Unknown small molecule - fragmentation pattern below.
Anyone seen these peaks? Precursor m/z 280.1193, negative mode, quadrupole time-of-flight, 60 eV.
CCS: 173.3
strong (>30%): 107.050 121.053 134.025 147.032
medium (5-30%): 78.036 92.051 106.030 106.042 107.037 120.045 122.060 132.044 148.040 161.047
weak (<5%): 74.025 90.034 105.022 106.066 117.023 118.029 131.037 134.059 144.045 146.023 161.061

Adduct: [M-H]-
Formula: C14H19NO5
Smiles: Cc1cc(OCC(=O)O)ccc1NC(=O)COC(C)C
